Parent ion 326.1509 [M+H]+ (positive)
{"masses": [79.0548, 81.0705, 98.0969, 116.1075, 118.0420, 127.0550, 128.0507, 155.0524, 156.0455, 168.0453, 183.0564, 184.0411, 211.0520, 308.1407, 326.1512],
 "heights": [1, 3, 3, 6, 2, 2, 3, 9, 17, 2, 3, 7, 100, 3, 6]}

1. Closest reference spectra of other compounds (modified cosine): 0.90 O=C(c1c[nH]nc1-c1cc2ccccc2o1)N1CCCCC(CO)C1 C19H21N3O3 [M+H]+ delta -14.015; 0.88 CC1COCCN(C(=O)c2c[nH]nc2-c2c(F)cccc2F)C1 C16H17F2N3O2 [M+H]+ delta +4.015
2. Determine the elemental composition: C18H19N3O3
3. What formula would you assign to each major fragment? 211.0520 C12H7N2O2+, 116.1075 C6H14NO+
4. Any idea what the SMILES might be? O=C(NCC1(CO)CCC1)c1c[nH]nc1-c1cc2ccccc2o1
5. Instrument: Bruker timsTOF Pro 2
6. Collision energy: 20/40/60 eV combined
7. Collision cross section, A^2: 178.6
